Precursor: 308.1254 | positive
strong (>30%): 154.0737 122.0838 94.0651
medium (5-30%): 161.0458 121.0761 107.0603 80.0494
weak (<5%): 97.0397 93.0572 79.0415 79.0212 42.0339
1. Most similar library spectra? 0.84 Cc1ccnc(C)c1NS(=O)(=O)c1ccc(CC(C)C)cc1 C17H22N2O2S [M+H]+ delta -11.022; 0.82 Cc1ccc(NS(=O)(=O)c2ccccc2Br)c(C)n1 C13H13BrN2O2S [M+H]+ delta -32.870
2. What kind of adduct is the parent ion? [M+H]+
3. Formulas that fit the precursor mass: C15H13N7O (-0.1 ppm), C11H18FN3O6 (+0.5 ppm), C15H21N3S2 (+1.4 ppm), C9H18ClF4N5 (-1.8 ppm), C20H15F2N (+2.8 ppm); 20 CHNOPSFCl formulas within 5 ppm
4. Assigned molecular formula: C15H13N7O
5. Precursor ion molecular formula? C15H14N7O+
6. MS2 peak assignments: 122.0838 C7H10N2+, 121.0761 C7H9N2+, 107.0603 C6H7N2+, 80.0494 C5H6N+
7. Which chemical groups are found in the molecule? pyridine; imidazole
8. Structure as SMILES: c1cn2c(-c3noc(-c4ccnc(N(C)C)c4)n3)cnc2cn1
9. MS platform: Orbitrap ID-X
10. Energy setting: 60% (normalized)
